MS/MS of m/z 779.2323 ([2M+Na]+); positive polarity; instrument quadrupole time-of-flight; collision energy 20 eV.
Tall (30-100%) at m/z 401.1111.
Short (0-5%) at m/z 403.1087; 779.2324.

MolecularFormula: C19H20F2N2O2S.
